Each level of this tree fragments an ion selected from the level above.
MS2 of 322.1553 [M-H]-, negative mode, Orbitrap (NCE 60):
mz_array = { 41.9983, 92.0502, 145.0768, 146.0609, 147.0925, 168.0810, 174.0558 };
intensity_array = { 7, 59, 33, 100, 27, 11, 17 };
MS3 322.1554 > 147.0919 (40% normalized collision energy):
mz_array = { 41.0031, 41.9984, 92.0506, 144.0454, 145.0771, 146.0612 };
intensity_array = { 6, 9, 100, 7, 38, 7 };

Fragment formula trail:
C19H20N3O2- -(C10H9NO2)-> C9H11N2-
{"formula": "C19H21N3O2", "smiles": "CC(=NNC(=O)CCC(=O)Nc1ccccc1)c1ccc(C)cc1"}
